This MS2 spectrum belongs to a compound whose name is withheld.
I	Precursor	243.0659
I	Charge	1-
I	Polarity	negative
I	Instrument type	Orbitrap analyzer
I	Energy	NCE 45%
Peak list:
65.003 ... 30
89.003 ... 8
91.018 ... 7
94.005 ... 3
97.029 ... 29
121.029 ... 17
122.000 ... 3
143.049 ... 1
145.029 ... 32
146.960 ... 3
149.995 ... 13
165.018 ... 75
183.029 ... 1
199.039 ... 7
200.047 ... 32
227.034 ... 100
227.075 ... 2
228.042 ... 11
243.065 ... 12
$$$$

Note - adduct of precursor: [M-H]-
Which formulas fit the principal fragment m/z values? 227.034 C13H7O4-, 200.047 C12H8O3-, 165.018 C8H5O4-, 121.029 C7H5O2-, 97.029 C5H5O2-
Anyone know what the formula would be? C14H12O4
Functional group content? ketone, phenol, methoxy, benzene ring
Best-matching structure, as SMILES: COc1cc(O)c(C(=O)c2ccccc2)c(O)c1
Name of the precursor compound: Cotoin
Source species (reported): Garcinia virgata
